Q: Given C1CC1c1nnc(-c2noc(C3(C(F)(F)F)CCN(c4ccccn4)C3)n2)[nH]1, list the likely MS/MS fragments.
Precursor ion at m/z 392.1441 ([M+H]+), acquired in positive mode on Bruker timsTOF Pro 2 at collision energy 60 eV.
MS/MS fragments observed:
Tall (above 30% of base peak) | 78.0344	89.0204	109.0268	137.0219	175.0682	195.0740	215.0803
Medium (5-30%) | 107.0347	107.0614	117.0157	119.0614	130.0662	135.0677	145.0772	146.0851	148.0568	155.0623	187.0484	193.0586	213.0644
CCS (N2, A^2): 184.3
